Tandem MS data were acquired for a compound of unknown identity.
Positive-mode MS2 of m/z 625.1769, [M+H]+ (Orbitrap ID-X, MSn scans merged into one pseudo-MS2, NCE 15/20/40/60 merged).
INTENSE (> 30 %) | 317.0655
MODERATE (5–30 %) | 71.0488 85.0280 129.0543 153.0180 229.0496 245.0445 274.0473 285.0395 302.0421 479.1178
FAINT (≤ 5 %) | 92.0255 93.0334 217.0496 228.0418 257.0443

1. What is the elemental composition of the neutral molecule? C28H32O16
2. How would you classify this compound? Phenylpropanoids and polyketides > Flavonoids > Flavonoid glycosides
3. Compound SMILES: COc1cc(-c2oc3cc(O)cc(O)c3c(=O)c2OC2OC(COC3OC(C)C(O)C(O)C3O)C(O)C(O)C2O)ccc1O
